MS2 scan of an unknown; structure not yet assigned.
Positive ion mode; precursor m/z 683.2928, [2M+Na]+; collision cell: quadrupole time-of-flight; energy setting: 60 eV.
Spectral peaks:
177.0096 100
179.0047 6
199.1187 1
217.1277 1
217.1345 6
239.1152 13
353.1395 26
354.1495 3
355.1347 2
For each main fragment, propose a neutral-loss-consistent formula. 239.1152 C13H16N2NaO+, 177.0096 C6H6N2NaOS+
Which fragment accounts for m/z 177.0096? C6H6N2NaOS+
Neutral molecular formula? C17H22N4OS
What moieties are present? amide; aniline nitrogen; thioether; benzene ring; piperidine; imidazole
Molecule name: 2-[(1-methyl-1H-imidazol-2-yl)sulfanyl]-N-[2-(piperidin-1-yl)phenyl]acetamide
SMILES: Cn1ccnc1SCC(=O)Nc1ccccc1N1CCCCC1
